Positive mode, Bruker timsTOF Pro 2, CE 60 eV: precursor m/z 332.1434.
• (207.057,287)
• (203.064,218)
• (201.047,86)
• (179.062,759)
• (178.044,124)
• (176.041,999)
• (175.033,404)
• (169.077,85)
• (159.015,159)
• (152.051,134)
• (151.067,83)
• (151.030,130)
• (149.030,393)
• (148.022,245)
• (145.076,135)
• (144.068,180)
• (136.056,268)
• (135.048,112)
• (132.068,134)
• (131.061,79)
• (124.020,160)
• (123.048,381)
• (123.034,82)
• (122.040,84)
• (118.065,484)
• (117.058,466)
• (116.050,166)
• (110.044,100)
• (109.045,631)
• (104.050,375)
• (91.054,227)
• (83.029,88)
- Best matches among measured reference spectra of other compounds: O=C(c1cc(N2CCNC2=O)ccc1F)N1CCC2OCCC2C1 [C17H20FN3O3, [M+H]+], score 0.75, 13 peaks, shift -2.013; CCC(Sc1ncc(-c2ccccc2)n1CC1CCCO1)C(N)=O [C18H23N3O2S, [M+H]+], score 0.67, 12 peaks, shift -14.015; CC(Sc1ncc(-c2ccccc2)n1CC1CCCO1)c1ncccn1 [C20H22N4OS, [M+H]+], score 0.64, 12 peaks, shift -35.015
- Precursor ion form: [M+H]+
- Neutral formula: C17H21N3O2S
- Best-matching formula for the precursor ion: C17H22N3O2S+
- Which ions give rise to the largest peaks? 207.057 C10H11N2OS+, 176.041 C9H8N2S+, 175.033 C9H7N2S+
- Interpret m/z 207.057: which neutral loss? C7H11NO
- What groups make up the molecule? amide, thioether, benzene ring, imidazole
- Translate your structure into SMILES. CC(Sc1ncc(-c2ccccc2)n1CC1CCCO1)C(N)=O
- Which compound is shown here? 2-({1-[(oxolan-2-yl)methyl]-5-phenyl-1H-imidazol-2-yl}sulfanyl)propanamide
